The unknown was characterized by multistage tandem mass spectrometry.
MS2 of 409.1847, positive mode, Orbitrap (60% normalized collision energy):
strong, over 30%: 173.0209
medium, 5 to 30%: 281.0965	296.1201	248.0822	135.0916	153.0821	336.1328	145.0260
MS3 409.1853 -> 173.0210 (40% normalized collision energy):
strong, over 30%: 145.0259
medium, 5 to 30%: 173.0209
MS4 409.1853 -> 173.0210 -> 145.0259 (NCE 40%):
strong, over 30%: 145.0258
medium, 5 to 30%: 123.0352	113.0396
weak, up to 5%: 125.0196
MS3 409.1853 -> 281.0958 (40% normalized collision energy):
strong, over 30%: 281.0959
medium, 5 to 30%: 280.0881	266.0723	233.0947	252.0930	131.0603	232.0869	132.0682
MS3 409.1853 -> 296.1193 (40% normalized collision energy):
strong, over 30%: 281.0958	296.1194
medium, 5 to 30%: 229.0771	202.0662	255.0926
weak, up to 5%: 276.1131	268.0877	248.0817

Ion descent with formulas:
C20H24F3N4O2+ -(C12H20N4O)-> C8H4F3O+ -(CO)-> C7H4F3+
C20H24F3N4O2+ -(C3H9F2NO)-> C17H15FN3O+
1. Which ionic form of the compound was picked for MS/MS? [M+H]+
2. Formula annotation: C20H23F3N4O2
3. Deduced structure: CCC(=O)NCc1nc2c(n1CC)CN(C(=O)c1ccccc1C(F)(F)F)CC2
